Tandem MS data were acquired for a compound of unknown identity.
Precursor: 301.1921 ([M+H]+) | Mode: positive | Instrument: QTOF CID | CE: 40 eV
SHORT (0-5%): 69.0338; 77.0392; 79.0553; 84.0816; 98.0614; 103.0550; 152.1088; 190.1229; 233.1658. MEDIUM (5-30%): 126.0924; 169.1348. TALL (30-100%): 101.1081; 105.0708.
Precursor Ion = C18H25N2O2+
Diagnostic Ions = 77.0392 = phenyl
Formula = C18H24N2O2
Smiles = CC(C(=O)N1CCCN(C(=O)C2CC2)CC1)c1ccccc1
